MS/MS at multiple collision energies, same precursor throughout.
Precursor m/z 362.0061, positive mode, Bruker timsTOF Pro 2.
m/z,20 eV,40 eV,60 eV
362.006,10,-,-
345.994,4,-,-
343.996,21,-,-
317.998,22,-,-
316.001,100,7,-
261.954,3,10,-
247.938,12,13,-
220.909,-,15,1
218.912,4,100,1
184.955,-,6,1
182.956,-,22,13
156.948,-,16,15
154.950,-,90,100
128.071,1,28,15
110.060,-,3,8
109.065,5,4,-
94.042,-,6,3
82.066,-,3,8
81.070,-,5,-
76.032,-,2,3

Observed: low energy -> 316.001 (C12H15BrNO2S+) base peak; high energy -> 154.950 (C6H4Br+) base peak.
1. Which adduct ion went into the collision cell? [M+H]+
2. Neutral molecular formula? C13H16BrNO4S
3. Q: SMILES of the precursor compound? CC1CCC(C(=O)O)CN1S(=O)(=O)c1ccccc1Br
